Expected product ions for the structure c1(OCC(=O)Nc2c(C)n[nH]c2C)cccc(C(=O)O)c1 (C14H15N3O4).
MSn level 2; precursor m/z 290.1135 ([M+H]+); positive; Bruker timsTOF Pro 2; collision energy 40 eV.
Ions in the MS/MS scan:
strong (>30%): 110.072 [C5H8N3+] 111.079 121.029 [C7H5O2+] 124.087 [C6H10N3+] 138.067 [C6H8N3O+]
medium (5-30%): 70.052 79.054 [C6H7+] 93.034 [C6H5O+] 95.049 [C6H7O+] 95.061 [C5H7N2+] 107.061 109.076 123.045 [C7H7O2+] 153.090 272.103 [C14H14N3O3+]
weak (<5%): 77.038 [C6H5+]
